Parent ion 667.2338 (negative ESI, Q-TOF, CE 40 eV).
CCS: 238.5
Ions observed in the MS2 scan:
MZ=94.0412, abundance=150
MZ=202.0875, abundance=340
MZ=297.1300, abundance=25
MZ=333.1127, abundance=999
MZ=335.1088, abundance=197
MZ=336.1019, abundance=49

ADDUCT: [2M-H]-
FORMULA: C16H19ClN4O2
GROUPS: amide, benzene ring, aryl chloride
SMILES: CC(NC(=O)C1(c2ccccc2Cl)CCOCC1)c1nc[nH]n1
